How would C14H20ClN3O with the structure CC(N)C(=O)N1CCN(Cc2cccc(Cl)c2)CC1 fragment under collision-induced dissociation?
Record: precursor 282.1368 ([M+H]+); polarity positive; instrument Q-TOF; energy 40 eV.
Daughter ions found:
85.0764 (10%), 89.0390 (2%), 125.0155 (100%), 211.1001 (25%)
